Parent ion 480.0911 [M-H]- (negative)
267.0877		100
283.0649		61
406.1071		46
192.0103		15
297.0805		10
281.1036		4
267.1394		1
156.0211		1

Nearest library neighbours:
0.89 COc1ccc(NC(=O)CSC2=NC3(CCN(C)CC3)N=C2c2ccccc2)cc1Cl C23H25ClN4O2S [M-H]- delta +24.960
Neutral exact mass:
481.0975
Possible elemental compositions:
C16H19F4N7O2S2 (+1.2 ppm), C23H20ClN5O3S (+1.7 ppm), C17H21ClN9O2PS (+3.9 ppm), C24H12F5N5O (+4.5 ppm); 200 CHNOPSFCl formulas within 5 ppm
What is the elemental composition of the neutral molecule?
C23H20ClN5O3S
Ring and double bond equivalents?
16
Key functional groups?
amide, methoxy, thioether, benzene ring, pyrimidine, aryl chloride
Library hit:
N-(3-chloro-4-methoxyphenyl)-2-({3-[(4-methylphenyl)methyl]-4-oxo-3,4-dihydropteridin-2-yl}sulfanyl)acetamide
In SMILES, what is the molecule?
COc1ccc(NC(=O)CSc2nc3nccnc3c(=O)n2Cc2ccc(C)cc2)cc1Cl
Instrument:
Orbitrap ID-X
Collision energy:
20% (normalized)
